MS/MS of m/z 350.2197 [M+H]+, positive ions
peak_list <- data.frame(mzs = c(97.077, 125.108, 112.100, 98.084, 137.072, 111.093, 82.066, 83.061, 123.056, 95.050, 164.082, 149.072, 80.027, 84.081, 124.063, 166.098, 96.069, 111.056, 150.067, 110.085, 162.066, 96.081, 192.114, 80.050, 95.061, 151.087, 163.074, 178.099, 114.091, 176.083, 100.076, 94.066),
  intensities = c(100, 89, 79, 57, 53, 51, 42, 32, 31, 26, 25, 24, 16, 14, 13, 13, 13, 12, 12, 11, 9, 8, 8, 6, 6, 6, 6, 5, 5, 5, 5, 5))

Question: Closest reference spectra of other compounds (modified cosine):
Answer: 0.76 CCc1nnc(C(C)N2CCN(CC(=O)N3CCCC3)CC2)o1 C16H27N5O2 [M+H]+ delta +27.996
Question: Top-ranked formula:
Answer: C17H27N5O3
Question: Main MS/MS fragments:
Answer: 137.072 C7H9N2O+, 125.108 C7H13N2+, 112.100 C6H12N2+, 98.084 C5H10N2+, 97.077 C5H9N2+
Question: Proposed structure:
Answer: COc1ccc(CN2CCN(C(C)C(=O)N3CCOCC3)CC2)nn1
Question: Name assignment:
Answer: 2-{4-[(6-methoxypyridazin-3-yl)methyl]piperazin-1-yl}-1-(morpholin-4-yl)propan-1-one
Question: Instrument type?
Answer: Bruker timsTOF Pro 2
Question: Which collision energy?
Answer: 60 eV
Question: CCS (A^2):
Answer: 182.7
